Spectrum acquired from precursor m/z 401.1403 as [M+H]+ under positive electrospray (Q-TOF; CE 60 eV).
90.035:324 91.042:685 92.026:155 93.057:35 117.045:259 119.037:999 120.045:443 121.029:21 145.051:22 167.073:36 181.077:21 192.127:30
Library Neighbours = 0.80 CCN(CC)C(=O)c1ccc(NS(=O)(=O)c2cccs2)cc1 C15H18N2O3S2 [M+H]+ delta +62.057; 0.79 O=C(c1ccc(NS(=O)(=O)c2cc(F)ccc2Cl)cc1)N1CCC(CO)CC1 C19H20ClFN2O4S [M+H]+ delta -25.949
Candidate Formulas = C16H25N4O4PS (-1.0 ppm), C18H20N6O3S (+3.2 ppm), C9H24Cl2F2N8O3 (+3.4 ppm), C17H27F3O3S2 (-5.9 ppm); 163 CHNOPSFCl formulas within 10 ppm
Formula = C18H20N6O3S
Precursor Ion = C18H21N6O3S+
Rdbe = 12
Smiles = CCN(CC)C(=O)c1ccc(NS(=O)(=O)c2cccc(-n3cnnn3)c2)cc1
